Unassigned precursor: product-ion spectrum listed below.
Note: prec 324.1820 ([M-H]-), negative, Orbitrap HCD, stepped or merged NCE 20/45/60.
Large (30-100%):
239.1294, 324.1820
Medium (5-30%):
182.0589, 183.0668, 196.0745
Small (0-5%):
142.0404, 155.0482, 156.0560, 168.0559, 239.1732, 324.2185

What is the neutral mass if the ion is [M-H]-? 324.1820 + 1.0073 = 325.1893 Da.
The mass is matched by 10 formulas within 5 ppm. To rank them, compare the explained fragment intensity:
C18H23N5O -3.0 ppm, 99%
C14H28FNO6 -2.4 ppm, 93%
C13H23F4N5 +1.0 ppm, 91%
Anyone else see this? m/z 168.0559 fits C10H6N3- from C18H23N5O but nothing from C14H28FNO6.
Going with C18H23N5O here - most fragments fit it, -3.0 ppm off, RDBE 10.
Fragment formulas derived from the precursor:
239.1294 C14H15N4-, loss of C4H7NO
196.0745 C11H8N4-, loss of C7H14NO
183.0668 C10H7N4-, loss of C8H15NO
182.0589 C10H6N4-, loss of C8H16NO
Rough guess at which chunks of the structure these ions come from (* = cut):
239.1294 *c1c(N)n(CC(C)C)c2nc3ccccc3nc12
196.0745 *Cn1c(N)c(*)c2nc3ccccc3nc21
183.0668 *c1c(N)n(*)c2nc3ccccc3nc12
182.0589 *c1c(N)n(*)c2nc3ccccc3nc12
The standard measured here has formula C18H23N5O and structure CCCNC(=O)c1c(N)n(CC(C)C)c2nc3ccccc3nc12.
